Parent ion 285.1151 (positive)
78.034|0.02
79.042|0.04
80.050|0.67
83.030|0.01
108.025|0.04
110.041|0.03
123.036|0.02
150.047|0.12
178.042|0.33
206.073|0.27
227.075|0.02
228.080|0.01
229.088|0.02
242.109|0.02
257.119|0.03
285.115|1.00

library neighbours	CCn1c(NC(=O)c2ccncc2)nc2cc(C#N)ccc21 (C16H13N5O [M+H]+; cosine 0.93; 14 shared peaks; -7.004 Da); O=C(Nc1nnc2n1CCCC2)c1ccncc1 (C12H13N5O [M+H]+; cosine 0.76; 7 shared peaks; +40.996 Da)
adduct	[M+H]+
formula	C15H13FN4O
fragments	206.073 C10H9FN3O+, 178.042 C8H5FN3O+, 150.047 C7H5FN3+, 80.050 C5H6N+
rdbe	11
smiles	CCn1c(NC(=O)c2ccncc2)nc2cc(F)ccc21
instrument	Bruker timsTOF Pro 2
collision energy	20/40/60 eV combined
ccs	169.1
